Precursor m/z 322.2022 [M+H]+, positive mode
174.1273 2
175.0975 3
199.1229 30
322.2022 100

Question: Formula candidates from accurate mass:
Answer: C19H23N5 (-1.3 ppm), C18H27NO4 (+2.8 ppm), C16H32FNS2 (-3.4 ppm), C16H29F2NOS (+3.5 ppm), C16H24FN5O (-4.9 ppm); 8 CHNOPSFCl formulas within 5 ppm
Question: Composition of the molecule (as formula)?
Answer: C19H23N5
Question: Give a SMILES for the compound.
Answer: Cc1cccc(N2CCN(c3nc4cccnc4n3C)CC2)c1C
Question: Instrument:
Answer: Orbitrap ID-X
Question: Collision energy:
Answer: 20% (normalized)
